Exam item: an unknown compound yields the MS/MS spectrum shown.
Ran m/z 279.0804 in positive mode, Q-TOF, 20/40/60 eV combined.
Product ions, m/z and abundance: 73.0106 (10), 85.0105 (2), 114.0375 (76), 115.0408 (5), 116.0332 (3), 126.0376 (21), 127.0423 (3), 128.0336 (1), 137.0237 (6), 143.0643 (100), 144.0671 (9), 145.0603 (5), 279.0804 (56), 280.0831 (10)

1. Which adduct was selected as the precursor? [M+H]+
2. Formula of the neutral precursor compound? C13H14N2O3S
3. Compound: N-[(2,4-dimethyl-1,3-thiazol-5-yl)methyl]-2,6-dihydroxybenzamide
4. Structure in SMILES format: Cc1nc(C)c(CNC(=O)c2c(O)cccc2O)s1
